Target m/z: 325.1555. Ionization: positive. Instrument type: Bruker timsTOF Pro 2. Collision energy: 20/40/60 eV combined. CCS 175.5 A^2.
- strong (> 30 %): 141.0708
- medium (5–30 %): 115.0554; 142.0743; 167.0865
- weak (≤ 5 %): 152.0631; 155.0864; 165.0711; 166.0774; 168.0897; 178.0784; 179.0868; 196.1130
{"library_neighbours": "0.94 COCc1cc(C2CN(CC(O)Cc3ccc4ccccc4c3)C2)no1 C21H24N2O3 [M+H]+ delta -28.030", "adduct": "[M+H]+", "formula": "C19H20N2O3", "fragments": "179.0868 C14H11+; 167.0865 C13H11+; 155.0864 C12H11+; 152.0631 C12H8+; 141.0708 C11H9+", "smiles": "NC(=O)C1(C(=O)N2CC(OCc3cccc4ccccc34)C2)CC1", "name": "1-{3-[(naphthalen-1-yl)methoxy]azetidine-1-carbonyl}cyclopropane-1-carboxamide"}
